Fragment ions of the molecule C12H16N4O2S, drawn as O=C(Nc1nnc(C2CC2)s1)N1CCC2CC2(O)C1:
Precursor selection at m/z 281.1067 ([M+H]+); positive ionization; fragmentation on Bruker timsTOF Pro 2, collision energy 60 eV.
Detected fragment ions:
+++, above 30% of base peak: [68.049,69.008,77.038,85.969,94.065,98.060,168.023]
++, 5-30%: [100.980]
Ion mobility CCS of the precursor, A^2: 165.0
